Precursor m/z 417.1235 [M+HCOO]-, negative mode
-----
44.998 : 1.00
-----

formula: C18H20N4O3S
smiles: CC1CN(S(=O)(=O)c2cccc(-c3cn4cccnc4n3)c2)CC(C)O1
instrument: Orbitrap ID-X
collision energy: 20% (normalized)
